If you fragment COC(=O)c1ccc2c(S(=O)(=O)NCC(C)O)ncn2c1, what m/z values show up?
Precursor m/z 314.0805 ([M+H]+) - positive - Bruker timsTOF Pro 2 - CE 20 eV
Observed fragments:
strong (>30%): 239.013
medium (5-30%): 164.035 314.081 175.051 296.071 257.023 177.067
weak (<5%): 136.040
Ion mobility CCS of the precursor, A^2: 167.6
